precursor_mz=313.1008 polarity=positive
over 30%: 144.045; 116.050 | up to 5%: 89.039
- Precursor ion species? [M+H]+
- Formula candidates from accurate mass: C17H16N2O2S (+0.9 ppm), C25H12 (-1.2 ppm), C19H17ClO2 (+5.8 ppm), C11H21ClN2O4S (+7.9 ppm), C17H13FN2O3 (+8.0 ppm); 58 CHNOPSFCl formulas within 10 ppm
- Determine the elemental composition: C17H16N2O2S
- Product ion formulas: 144.045 C9H6NO+; 116.050 C8H6N+; 89.039 C7H5+
- Which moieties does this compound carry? amide; methoxy; thioether; benzene ring; indole
- Assigned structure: COc1cc(SC)ccc1NC(=O)c1cccc2cc[nH]c12
- Instrument: Bruker timsTOF Pro 2
- Which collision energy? 40 eV
- CCS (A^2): 175.4
